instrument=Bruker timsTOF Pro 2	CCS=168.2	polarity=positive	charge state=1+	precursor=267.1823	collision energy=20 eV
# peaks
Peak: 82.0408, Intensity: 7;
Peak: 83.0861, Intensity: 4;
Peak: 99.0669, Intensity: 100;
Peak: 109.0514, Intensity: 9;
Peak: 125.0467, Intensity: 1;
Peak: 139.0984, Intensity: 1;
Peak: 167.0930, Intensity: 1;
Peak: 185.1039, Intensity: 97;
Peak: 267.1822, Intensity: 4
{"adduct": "[M+H]+", "formula": "C13H22N4O2", "smiles": "CCC(OC1CCCCC1)C(=O)NCc1nnc[nH]1"}
